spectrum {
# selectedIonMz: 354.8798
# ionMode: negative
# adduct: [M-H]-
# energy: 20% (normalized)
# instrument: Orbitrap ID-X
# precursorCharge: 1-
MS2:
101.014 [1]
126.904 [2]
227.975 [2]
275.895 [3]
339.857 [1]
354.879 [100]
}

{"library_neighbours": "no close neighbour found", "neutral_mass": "355.8883", "formula": "C8H6ClIN2O2S", "precursor_ion": "C8H5ClIN2O2S-", "diagnostic_ions": "126.904 = iodide", "rdbe": "6", "smiles": "CS(=O)(=O)c1nc2cc(I)c(Cl)cc2[nH]1"}
